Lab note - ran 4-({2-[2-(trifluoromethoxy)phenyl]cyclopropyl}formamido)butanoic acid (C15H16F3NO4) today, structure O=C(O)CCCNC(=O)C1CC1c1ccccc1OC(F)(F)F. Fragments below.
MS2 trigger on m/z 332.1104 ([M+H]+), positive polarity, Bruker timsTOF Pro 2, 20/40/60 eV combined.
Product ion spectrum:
S, over 30%: [229.048 [C11H8F3O2+], 143.050 [C10H7O+], 115.055 [C9H7+]]
M, 5 to 30%: [239.043, 211.037 [C11H6F3O+], 201.053 [C10H8F3O+], 145.046 [C7H7F2O+], 86.061 [C4H8NO+]]
